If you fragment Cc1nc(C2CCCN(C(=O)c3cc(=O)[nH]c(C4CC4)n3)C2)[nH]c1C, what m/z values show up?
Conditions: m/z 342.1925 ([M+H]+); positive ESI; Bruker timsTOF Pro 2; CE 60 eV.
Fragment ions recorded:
- over 30%: 68.050 [C4H6N+] / 109.076 [C6H9N2+] / 110.084 [C6H10N2+] / 123.092 [C7H11N2+] / 135.092 [C8H11N2+] / 136.099 [C8H12N2+] / 147.092 [C9H11N2+] / 148.099 [C9H12N2+] / 149.108 [C9H13N2+] / 150.115 [C9H14N2+] / 163.123 [C10H15N2+] / 206.129 [C11H16N3O+]
- 5 to 30%: 70.066 [C4H8N+] / 95.060 [C5H7N2+] / 97.076 [C5H9N2+] / 111.091 [C6H11N2+] / 121.077 [C7H9N2+] / 134.085 [C8H10N2+] / 135.056 [C7H7N2O+] / 151.122 [C9H15N2+]
CCS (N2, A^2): 185.9
